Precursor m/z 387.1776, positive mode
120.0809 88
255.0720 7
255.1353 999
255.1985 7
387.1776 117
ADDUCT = [M+H]+
CANDIDATE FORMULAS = C18H22N6O4 (+0.2 ppm), C18H30N2O3S2 (+1.4 ppm), C12H31N6O2PS2 (+4.1 ppm), C16H27N4O5P (-4.1 ppm), C17H27ClN4O4 (-4.6 ppm); 47 CHNOPSFCl formulas within 5 ppm
FORMULA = C18H22N6O4
FRAGMENTS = 255.1353 C13H15N6+, 120.0809 C8H10N+
NEUTRAL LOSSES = C5H8O4 (an anhydropentose) to 255.1353
RDBE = 11
SMILES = c1nc(NCCc2ccc(N)cc2)c2ncn(C3OC(CO)C(O)C3O)c2n1
NAME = APNEA
INSTRUMENT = Orbitrap ID-X
COLLISION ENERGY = NCE 20
